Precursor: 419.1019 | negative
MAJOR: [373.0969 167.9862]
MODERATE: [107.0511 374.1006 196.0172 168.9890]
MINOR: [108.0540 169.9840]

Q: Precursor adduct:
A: [M+HCOO]-
Q: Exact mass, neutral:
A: 374.1033
Q: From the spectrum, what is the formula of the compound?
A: C19H19ClN2O4
Q: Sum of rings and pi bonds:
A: 11
Q: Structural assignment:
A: c1(C)ccc(OCCNC(=O)CCn2c(=O)oc3cc(Cl)ccc32)cc1
Q: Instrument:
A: Bruker timsTOF Pro 2
Q: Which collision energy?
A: 20 eV
Q: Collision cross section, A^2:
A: 199.8
